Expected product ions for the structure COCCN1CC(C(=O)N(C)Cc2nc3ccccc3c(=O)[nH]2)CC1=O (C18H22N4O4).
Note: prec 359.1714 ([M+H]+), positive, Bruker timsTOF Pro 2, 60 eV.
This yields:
147.0558	100	C8H7N2O+
110.0608	21	C6H8NO+
82.0662	13	C5H8N+
132.0453	11
130.0294	10	C8H4NO+
129.0452	9	C8H5N2+
190.0978	7	C10H12N3O+
226.0982	7	C13H12N3O+
88.0766	4	C4H10NO+
96.0452	3	C5H6NO+
102.0344	3
120.0455	3	C7H6NO+
92.0499	3	C6H6N+
159.0547	3	C9H7N2O+
104.0507	3
197.0711	2
Collision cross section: 180.1
